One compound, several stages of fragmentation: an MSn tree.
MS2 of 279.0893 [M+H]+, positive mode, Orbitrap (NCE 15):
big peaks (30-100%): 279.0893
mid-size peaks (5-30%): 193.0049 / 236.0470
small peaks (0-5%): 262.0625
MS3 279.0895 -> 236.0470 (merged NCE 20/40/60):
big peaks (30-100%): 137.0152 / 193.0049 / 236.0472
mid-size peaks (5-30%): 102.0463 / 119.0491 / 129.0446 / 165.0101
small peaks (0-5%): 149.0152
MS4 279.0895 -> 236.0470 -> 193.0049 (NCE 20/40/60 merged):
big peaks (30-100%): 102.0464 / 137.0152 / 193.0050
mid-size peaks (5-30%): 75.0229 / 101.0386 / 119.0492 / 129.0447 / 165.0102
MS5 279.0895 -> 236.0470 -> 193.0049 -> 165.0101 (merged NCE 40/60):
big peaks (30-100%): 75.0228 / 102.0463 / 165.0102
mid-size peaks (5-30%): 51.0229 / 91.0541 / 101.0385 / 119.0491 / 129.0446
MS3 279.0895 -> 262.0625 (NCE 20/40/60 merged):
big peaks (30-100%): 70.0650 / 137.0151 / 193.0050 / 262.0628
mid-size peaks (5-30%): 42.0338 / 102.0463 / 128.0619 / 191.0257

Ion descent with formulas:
C14H16ClN2O2+ -(C2H5N)-> C12H11ClNO2+ -(C2H5N)-> C10H6ClO2+ -(CO)-> C9H6ClO+
C14H16ClN2O2+ -(H3N)-> C14H13ClNO2+
1. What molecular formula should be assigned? C14H15ClN2O2
2. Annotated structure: Cc1c(C(=O)N2CCNCC2)oc2c(Cl)cccc12
